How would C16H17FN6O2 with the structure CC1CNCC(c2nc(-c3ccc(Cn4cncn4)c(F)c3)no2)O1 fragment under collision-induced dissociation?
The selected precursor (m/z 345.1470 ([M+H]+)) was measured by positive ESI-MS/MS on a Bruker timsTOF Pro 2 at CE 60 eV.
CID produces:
150.0360,100.0 134.0410,37.0 135.0485,27.8 149.0516,23.0 108.0375,16.3 203.0621,15.5 107.0297,13.1 70.0658,13.1 109.0448,6.9 99.0685,6.7 95.0301,5.7 124.0564,4.7 101.0403,3.3 160.0562,3.2 75.0233,2.4 121.0449,2.2 100.0763,2.2 102.0351,2.0
CCS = 195.8
